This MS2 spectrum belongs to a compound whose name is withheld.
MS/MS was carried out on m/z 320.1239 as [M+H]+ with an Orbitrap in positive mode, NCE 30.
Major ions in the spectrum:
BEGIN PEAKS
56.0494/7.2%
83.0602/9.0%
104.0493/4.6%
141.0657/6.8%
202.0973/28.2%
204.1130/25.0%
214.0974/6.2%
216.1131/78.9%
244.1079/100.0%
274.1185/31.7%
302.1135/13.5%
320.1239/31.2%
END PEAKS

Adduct [M+H]+ -> M = 320.1239 - 1.0073 = 319.1166 Da
Filtering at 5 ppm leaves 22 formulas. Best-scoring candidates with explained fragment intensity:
C15H17N3O5 -0.6 ppm, 100%
C10H18ClN7O3 +2.1 ppm, 85%
C9H18N7O4P +2.6 ppm, 85%
C10H17F4N3O4 +3.5 ppm, 74%
C16H13N7O -4.8 ppm, 51%
Assigned: C15H17N3O5; ppm error -0.6; rings + double bonds 9.
Explained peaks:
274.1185 C14H16N3O3+, loss of formic acid (or H2O + CO) (CH2O2)
244.1079 C13H14N3O2+, loss of C2H4O3
216.1131 C12H14N3O+, loss of C3H4O4
204.1130 C11H14N3O+, loss of C4H4O4
202.0973 C11H12N3O+, loss of C4H6O4
Annotation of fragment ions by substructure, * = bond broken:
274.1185 *COCC(=O)Nc1c(C)n(C)n(-c2ccccc2)c1=O
244.1079 *CC(=O)Nc1c(C)n(C)n(-c2ccccc2)c1=O
204.1130 *Nc1c(C)n(C)n(-c2ccccc2)c1=O
202.0973 *Nc1c(C)n(C)n(-c2ccccc2)c1=O
This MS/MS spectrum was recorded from Cc1c(NC(=O)COCC(=O)O)c(=O)n(-c2ccccc2)n1C, which has the formula C15H17N3O5.
